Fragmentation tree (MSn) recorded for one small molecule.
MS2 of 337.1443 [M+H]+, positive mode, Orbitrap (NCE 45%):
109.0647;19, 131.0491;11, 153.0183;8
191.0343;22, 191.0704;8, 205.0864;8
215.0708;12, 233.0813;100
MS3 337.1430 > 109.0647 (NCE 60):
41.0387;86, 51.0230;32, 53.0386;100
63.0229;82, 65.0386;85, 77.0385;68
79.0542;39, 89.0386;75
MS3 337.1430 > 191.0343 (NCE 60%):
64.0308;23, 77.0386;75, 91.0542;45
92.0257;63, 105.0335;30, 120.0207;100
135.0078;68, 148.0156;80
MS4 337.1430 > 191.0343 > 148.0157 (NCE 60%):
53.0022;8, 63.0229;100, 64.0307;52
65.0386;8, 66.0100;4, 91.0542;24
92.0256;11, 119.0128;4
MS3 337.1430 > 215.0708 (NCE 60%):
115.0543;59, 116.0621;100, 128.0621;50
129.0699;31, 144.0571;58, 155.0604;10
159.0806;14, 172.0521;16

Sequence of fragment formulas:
C21H21O4+ -(C14H12O3)-> C7H9O+
C21H21O4+ -(C11H14)-> C10H7O4+ -(C2H3O)-> C8H4O3+
C21H21O4+ -(C8H10O)-> C13H11O3+
Question: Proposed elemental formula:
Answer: C21H20O4
Question: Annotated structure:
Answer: COc1cc2c(c3c1C(=O)CC(c1ccccc1)O3)C1C(O2)C1(C)C
